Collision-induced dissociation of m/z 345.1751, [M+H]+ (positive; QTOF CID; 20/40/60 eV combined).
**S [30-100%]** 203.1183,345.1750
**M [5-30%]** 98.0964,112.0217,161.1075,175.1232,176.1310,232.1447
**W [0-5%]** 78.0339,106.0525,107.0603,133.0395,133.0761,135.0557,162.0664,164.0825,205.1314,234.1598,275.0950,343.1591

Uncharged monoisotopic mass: 344.1671
Product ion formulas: 232.1447 C13H18N3O+; 203.1183 C12H15N2O+; 176.1310 C11H16N2+; 112.0217 C5H6NS+; 98.0964 C6H12N+
Neutral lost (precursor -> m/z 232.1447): C5H7NS
Give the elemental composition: C18H24N4OS
Enter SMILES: Cc1ncc(CN(C)C(=O)c2ccc(N3CCC(C)CC3)nc2)s1
